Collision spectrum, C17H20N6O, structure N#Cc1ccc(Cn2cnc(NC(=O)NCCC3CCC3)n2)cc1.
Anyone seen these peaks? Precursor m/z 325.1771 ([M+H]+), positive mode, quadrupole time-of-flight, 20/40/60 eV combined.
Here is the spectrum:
Tall, > 30 %: 116.050	325.178	200.093 | Medium, 5–30 %: 89.039	226.073	100.112 | Short, ≤ 5 %: 243.099
CCS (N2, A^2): 193.9
